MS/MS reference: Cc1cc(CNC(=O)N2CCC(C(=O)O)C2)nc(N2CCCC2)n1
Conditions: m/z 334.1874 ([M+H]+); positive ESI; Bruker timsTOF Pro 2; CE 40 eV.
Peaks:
| m/z | rel. int. | ion |
|---|---|---|
| 176.119 | 351 | C10H14N3+ |
| 177.078 | 34 | C8H9N4O+ |
| 191.130 | 119 | C10H15N4+ |
| 219.125 | 999 | C11H15N4O+ |
